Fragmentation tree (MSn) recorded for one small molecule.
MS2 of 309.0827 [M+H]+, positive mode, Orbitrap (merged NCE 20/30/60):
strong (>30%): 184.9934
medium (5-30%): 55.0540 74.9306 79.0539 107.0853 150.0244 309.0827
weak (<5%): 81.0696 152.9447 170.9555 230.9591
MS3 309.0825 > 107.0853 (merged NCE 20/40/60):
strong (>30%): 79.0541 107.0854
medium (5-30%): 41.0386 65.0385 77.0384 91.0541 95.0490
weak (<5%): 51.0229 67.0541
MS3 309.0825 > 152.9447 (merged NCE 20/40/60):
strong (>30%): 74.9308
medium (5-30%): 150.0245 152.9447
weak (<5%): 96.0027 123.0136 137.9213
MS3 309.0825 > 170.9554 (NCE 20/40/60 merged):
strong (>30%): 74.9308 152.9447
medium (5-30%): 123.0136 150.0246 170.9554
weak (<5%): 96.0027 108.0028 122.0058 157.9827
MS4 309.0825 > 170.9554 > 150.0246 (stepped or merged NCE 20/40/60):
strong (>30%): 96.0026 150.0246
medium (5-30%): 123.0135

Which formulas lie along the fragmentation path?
C15H18ClN2OS+ -(C7H7ClN2OS)-> C8H11+
Predicted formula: C15H17ClN2OS. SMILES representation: O=C(CCC1CCCC1)Nc1nc2ccc(Cl)cc2s1. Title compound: N-(6-chloro-1,3-benzothiazol-2-yl)-3-cyclopentylpropanamide.
